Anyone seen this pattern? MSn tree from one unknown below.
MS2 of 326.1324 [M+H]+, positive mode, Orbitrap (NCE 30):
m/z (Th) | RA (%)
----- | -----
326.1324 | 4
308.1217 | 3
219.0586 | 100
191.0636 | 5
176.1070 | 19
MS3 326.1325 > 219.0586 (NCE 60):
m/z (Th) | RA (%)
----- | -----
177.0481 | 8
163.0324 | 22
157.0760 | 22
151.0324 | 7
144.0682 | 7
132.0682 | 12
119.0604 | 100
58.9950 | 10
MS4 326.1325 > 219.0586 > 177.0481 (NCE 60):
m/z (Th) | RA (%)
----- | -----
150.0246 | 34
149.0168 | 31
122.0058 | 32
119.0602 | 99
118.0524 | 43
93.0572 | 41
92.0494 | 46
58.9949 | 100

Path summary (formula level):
C18H20N3OS+ -(C7H9N)-> C11H11N2OS+ -(C2H2O)-> C9H9N2S+
{"formula": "C18H19N3OS", "smiles": "c12ccccc1n(CC)c(SCC(=O)Nc1ccc(C)cc1)n2"}
